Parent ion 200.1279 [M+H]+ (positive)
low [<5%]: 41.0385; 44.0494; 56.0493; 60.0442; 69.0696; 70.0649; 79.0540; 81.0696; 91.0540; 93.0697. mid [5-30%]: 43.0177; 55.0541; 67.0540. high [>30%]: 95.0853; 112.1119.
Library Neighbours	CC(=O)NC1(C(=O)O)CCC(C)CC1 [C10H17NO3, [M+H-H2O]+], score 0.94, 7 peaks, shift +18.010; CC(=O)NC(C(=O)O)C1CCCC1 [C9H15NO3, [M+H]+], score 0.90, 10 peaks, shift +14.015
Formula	C10H17NO3
Precursor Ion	C10H18NO3+
Fragments	112.1119 C7H14N+; 95.0853 C7H11+; 93.0697 C7H9+; 67.0540 C5H7+; 56.0493 C3H6N+; 55.0541 C4H7+; 43.0177 C2H3O+
Name	1-acetamidocycloheptane-1-carboxylic acid
Smiles	CC(=O)NC1(C(=O)O)CCCCCC1
Instrument	Orbitrap ID-X
Collision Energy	NCE 60%
